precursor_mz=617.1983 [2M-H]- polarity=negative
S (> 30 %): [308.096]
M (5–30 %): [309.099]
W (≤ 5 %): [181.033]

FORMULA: C15H19NO4S
FRAGMENTS: 308.096 C15H18NO4S-
SMILES: O=C(O)CN(C1CCC1)S(=O)(=O)c1ccc2c(c1)CCC2
INSTRUMENT: Bruker timsTOF Pro 2
COLLISION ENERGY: 20 eV
CCS: 234.5
